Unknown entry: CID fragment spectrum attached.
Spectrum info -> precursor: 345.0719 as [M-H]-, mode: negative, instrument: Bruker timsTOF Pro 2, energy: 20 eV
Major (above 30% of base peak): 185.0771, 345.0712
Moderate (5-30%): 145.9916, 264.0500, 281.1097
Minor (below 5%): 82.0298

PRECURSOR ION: C17H14FN2O3S-
FORMULA: C17H15FN2O3S
RDBE: 11
SMILES: O=S(=O)(Cc1ccon1)NC(c1ccccc1)c1cccc(F)c1
